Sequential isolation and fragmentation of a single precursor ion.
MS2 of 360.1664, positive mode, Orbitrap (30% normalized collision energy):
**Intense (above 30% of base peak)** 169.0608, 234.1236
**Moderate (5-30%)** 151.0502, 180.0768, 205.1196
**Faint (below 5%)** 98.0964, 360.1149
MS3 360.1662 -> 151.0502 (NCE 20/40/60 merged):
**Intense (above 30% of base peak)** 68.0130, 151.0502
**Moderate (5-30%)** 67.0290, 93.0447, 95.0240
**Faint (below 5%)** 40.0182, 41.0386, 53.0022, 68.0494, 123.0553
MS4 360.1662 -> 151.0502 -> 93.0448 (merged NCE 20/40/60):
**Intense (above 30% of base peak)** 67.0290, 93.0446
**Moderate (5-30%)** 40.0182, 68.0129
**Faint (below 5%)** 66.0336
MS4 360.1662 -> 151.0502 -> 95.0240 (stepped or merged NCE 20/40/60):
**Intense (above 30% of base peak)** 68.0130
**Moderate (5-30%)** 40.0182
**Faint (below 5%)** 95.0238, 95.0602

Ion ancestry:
C17H22N5O4+ -(C10H15N3O2)-> C7H7N2O2+ -(C2H2O2)-> C5H5N2+
C17H22N5O4+ -(C10H15N3O2)-> C7H7N2O2+ -(C3H4O)-> C4H3N2O+
1. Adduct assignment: [M+H]+
2. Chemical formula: C17H21N5O4
3. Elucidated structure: COc1cncc(OC2CCCN(C(=O)c3cc4n(n3)CCCO4)C2)n1
